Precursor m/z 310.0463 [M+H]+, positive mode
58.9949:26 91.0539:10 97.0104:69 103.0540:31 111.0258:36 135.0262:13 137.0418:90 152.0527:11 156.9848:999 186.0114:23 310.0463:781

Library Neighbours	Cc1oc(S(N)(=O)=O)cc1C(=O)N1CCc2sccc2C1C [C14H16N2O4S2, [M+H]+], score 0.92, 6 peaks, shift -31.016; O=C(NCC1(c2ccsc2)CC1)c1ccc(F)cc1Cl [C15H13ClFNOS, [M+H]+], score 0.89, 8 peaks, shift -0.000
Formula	C15H13ClFNOS
Fragments	156.9848 C7H3ClFO+; 137.0418 C8H9S+; 111.0258 C6H7S+; 97.0104 C5H5S+
Groups	amide; benzene ring; pyrrolidine; thiophene; aryl fluoride; aryl chloride
Smiles	O=C(c1ccc(F)cc1Cl)N1CCC(c2cccs2)C1
Instrument	Orbitrap ID-X
Collision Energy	merged NCE 20/30/60
